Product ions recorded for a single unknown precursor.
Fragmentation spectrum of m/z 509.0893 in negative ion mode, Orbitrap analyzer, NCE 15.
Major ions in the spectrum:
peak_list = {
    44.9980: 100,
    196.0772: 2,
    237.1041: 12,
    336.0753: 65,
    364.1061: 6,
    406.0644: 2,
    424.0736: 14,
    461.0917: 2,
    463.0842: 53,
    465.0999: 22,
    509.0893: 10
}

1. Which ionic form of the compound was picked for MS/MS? [M+HCOO]-
2. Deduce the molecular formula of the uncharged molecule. C21H16F4N4O2S
3. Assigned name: Enzalutamide
4. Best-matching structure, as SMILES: CNC(=O)c1ccc(N2C(=S)N(c3ccc(C#N)c(C(F)(F)F)c3)C(=O)C2(C)C)cc1F
